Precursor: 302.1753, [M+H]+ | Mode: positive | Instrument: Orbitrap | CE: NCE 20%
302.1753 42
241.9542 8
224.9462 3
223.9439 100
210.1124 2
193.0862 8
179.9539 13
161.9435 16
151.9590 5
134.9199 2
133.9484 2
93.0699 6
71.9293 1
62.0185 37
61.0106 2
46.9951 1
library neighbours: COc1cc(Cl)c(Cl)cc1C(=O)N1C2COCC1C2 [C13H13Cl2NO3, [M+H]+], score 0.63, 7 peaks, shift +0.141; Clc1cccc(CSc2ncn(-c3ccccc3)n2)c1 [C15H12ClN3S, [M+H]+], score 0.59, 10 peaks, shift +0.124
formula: C18H23NO3
precursor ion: C18H24NO3+
